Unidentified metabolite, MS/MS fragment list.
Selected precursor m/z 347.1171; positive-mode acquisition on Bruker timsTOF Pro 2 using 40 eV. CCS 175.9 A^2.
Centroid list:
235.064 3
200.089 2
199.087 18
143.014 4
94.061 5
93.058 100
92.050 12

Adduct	[M+H]+
Precursor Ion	C18H20ClN2O3+
Fragments	199.087 C12H11N2O+, 93.058 C6H7N+, 92.050 C6H6N+
Formula	C18H19ClN2O3
Rdbe	10
Groups	amide, benzene ring, pyridine, aryl chloride
Smiles	O=C(Nc1ccc(OCc2cccnc2)c(Cl)c1)C1CCCOC1
Name	N-{3-chloro-4-[(pyridin-3-yl)methoxy]phenyl}oxane-3-carboxamide
